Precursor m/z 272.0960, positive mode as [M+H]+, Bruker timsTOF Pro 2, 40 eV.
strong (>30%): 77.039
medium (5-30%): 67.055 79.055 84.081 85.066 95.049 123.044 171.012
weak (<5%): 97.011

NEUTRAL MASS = 271.0878
PRECURSOR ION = C12H18NO4S+
FRAGMENTS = 85.066 C5H9O+, 79.055 C6H7+, 77.039 C6H5+
DIAGNOSTIC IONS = 77.039 = phenyl
FORMULA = C12H17NO4S
SMILES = COc1ccccc1S(=O)(=O)NC1CCCOC1
